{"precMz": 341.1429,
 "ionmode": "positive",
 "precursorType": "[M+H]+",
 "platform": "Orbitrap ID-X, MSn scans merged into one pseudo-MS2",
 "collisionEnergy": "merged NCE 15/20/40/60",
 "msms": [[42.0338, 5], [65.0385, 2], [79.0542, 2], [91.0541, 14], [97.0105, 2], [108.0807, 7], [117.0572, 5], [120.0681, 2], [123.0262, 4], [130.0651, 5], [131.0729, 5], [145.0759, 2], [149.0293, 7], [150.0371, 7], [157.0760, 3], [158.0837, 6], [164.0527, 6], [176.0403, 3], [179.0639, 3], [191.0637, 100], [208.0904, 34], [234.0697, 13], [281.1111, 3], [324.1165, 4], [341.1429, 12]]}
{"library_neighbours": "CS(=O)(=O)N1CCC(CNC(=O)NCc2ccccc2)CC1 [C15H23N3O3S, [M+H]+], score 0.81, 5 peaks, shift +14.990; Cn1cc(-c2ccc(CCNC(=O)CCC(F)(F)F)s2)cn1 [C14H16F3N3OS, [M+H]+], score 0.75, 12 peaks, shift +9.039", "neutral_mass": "340.1358", "formula": "C18H20N4OS", "rdbe": "11", "smiles": "Cn1cc(-c2ccc(CCNC(=O)NCc3ccccc3)s2)cn1"}
